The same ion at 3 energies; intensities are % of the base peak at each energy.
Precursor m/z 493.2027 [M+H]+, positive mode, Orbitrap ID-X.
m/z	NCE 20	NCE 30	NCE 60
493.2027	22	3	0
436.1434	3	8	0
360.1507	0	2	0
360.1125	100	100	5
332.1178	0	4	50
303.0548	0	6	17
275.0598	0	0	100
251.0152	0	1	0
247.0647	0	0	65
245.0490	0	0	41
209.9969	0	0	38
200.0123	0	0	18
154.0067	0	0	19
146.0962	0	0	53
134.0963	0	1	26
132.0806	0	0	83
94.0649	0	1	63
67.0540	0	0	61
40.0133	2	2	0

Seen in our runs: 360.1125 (C16H18N5O3S+) tops the low-energy scan, 275.0598 (C12H11N4O2S+) tops the high-energy scan.
{"formula": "C25H28N6O3S", "class": "Organoheterocyclic compounds > Tetrahydroisoquinolines", "smiles": "O=C(NC1CC1)C1CCCN(c2nc3ncn(CC(=O)N4CCc5ccccc5C4)c(=O)c3s2)C1"}
